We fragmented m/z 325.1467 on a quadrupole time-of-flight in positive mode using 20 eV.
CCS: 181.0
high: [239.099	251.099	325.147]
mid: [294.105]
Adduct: [M+H]+
Formula: C18H17FN4O
Fragments: 294.105 C17H13FN3O+; 251.099 C16H12FN2+; 239.099 C15H12FN2+
Smiles: CNC(=O)NCc1cn(-c2ccccc2)nc1-c1ccc(F)cc1
Name: 1-{[3-(4-fluorophenyl)-1-phenyl-1H-pyrazol-4-yl]methyl}-3-methylurea
